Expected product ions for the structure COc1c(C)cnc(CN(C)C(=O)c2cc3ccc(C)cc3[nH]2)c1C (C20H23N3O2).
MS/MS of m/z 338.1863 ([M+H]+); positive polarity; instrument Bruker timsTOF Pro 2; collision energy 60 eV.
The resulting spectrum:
(77.039 m/z, 44) = C6H5+
(79.054 m/z, 4)
(91.055 m/z, 20) = C7H7+
(93.070 m/z, 48)
(94.041 m/z, 4)
(103.055 m/z, 100) = C8H7+
(118.065 m/z, 3) = C8H8N+
(120.081 m/z, 96) = C8H10N+
(130.066 m/z, 42) = C9H8N+
(135.068 m/z, 3) = C8H9NO+
(138.092 m/z, 3) = C8H12NO+
(150.092 m/z, 46) = C9H12NO+
(158.060 m/z, 33) = C10H8NO+
(181.134 m/z, 3) = C10H17N2O+
Collision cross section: 187.6
